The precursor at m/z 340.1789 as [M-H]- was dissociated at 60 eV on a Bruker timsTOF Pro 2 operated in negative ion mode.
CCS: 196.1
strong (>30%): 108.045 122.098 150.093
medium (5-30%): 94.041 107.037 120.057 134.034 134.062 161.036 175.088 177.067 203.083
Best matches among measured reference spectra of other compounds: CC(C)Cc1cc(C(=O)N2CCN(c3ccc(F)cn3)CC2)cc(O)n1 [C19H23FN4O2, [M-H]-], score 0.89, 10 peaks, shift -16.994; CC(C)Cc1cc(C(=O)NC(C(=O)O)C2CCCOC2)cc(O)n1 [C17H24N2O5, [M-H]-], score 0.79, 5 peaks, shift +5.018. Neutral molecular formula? C18H23N5O2. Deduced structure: CC(C)Cc1cc(C(=O)N2CCN(c3ncccn3)CC2)cc(O)n1.
